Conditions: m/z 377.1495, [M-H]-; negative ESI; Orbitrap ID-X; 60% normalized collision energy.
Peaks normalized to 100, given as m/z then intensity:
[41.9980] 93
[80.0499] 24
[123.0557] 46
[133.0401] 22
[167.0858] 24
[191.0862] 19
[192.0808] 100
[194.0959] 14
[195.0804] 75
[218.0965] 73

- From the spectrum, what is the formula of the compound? C22H22N2O4
- Class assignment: Benzene and substituted derivatives / Diphenylmethanes
- Identified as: Ambrisentan
- Propose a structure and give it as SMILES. COC(c1ccccc1)(c1ccccc1)C(Oc1nc(C)cc(C)n1)C(=O)O
